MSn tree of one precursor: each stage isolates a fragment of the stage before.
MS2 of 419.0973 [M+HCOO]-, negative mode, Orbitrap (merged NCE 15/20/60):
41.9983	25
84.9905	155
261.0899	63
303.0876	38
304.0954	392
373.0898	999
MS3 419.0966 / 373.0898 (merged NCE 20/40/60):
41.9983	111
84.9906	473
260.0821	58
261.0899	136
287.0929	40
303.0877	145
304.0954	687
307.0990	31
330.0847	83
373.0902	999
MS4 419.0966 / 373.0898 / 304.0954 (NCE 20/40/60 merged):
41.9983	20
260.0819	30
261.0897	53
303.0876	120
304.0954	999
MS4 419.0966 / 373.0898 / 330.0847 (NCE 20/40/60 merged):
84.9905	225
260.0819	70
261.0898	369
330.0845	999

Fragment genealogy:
C19H14F3N4O4-, minus CH2O2 gives C18H12F3N4O2-, minus CF3 gives C17H12N4O2-
C19H14F3N4O4-, minus CH2O2 gives C18H12F3N4O2-, minus CHNO gives C17H11F3N3O-
Formula	C18H13F3N4O2
Class	Diazines / Pyrimidines and pyrimidine derivatives
Smiles	NC(=O)c1cccc(-c2cc(Nc3ccc(OC(F)(F)F)cc3)ncn2)c1
Name	GNF-2
